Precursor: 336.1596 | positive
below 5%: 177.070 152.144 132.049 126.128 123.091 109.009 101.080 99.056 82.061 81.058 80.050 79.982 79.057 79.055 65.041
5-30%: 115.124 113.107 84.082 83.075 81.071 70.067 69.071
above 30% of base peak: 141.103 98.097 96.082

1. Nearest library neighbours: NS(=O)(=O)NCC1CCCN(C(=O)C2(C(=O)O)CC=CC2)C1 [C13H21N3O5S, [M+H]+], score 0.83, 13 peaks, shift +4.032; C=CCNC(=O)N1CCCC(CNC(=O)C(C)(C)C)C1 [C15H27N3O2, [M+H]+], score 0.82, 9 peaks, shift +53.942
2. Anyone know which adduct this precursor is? [M+H]+
3. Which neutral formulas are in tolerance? C19H23F2NS (+1.2 ppm), C11H19F2N7O3 (+1.7 ppm), C13H25N3O5S (+2.5 ppm); 45 CHNOPSFCl formulas within 10 ppm
4. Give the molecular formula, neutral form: C13H25N3O5S
5. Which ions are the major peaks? 141.103 C7H13N2O+; 98.097 C6H12N+; 96.082 C6H10N+
6. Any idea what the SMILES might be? O=S(N)(=O)NCC1CCCN(C(=O)C(CC)(CC)C(=O)O)C1
7. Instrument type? Bruker timsTOF Pro 2
8. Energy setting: 60 eV
9. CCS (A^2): 171.8
